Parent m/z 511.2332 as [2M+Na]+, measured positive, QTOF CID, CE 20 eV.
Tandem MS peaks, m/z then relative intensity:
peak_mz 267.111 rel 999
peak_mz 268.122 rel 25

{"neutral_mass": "244.1212", "formula": "C14H16N2O2"}
